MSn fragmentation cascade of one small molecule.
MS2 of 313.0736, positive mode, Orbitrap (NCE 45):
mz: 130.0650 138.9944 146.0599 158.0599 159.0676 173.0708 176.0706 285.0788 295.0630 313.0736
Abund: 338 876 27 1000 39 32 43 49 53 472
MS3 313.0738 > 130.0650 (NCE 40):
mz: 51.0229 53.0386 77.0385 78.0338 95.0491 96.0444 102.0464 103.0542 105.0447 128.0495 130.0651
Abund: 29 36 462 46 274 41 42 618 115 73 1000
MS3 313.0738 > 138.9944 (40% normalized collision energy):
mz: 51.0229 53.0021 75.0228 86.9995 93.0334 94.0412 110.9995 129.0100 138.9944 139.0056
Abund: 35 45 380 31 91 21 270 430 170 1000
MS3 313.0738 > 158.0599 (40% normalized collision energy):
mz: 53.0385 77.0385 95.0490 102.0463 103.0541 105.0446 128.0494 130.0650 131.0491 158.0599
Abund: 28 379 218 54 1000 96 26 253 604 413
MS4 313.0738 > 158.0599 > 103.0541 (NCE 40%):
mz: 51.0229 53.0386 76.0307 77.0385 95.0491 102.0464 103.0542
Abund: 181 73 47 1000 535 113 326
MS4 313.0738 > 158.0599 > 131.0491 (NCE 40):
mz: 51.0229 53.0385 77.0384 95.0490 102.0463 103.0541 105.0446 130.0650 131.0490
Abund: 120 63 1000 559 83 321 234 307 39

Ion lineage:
C17H14ClN2O2+ -(C8H6ClNO2)-> C9H8N+
C17H14ClN2O2+ -(C10H10N2O)-> C7H4ClO+
C17H14ClN2O2+ -(C7H6ClNO)-> C10H8NO+ -(C2HNO)-> C8H7+
C17H14ClN2O2+ -(C7H6ClNO)-> C10H8NO+ -(CHN)-> C9H7O+
- What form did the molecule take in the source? [M+H]+
- Composition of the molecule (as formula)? C17H13ClN2O2
- Report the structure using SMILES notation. c1cc(CNC(=O)c2ccccc2Cl)cnc1-c1ccco1
